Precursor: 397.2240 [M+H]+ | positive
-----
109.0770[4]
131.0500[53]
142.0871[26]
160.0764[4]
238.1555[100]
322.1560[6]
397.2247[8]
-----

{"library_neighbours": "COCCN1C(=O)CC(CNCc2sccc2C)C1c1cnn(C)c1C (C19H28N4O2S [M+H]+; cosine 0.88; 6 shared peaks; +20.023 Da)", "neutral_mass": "396.2161", "formula": "C22H28N4O3", "groups": "lactam; methoxy; secondary amine; benzene ring; furan; pyrazole", "smiles": "COCCN1C(=O)CC(CNCc2cc3ccccc3o2)C1c1cnn(C)c1C", "instrument": "Bruker timsTOF Pro 2", "collision_energy": "20 eV", "ccs": "199.4"}
